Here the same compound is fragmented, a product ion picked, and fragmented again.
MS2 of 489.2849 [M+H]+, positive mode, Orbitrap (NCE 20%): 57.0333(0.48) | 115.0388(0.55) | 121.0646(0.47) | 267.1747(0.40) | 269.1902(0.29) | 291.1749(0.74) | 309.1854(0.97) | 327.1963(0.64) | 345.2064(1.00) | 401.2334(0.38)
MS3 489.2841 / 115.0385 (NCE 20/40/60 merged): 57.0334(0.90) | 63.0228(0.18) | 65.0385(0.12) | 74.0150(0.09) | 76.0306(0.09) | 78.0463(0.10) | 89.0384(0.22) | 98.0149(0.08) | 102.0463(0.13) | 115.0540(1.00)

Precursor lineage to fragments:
C28H41O7+, minus C23H34O4 gives C5H7O3+
Assigned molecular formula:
C28H40O7
Structure, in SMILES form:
CCCC(=O)OC1(C(=O)COC(=O)CC)CCC2C3CCC4=CC(=O)CCC4(C)C3C(O)CC21C
Molecule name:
Hydrocortisone buteprate
